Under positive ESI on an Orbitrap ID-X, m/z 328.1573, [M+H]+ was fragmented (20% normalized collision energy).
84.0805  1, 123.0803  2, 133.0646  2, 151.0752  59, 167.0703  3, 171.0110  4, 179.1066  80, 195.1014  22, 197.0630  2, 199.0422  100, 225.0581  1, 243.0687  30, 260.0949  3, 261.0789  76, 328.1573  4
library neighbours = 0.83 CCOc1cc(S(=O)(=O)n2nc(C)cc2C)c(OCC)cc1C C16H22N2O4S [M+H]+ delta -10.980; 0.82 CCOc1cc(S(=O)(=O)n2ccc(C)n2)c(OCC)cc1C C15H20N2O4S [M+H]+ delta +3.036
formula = C16H25NO4S
fragments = 243.0687 C11H15O4S+, 199.0422 C9H11O3S+, 179.1066 C11H15O2+, 151.0752 C9H11O2+
groups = sulfonamide, benzene ring
smiles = c1c(C)c(OCC)cc(S(=O)(=O)NC2CCCC2)c1OCC
